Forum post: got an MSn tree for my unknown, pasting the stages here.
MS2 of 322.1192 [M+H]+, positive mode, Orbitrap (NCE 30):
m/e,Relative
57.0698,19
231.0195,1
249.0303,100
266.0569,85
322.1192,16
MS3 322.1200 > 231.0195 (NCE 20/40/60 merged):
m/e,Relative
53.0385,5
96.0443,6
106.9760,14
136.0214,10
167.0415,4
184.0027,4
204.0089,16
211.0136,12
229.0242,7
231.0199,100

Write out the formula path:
C13H19F3N3OS+ -(C4H13NO)-> C9H6F3N2S+
formula: C13H18F3N3OS
smiles: n1c(C(F)(F)F)csc1N1CCC(C(=O)NC(C)(C)C)C1
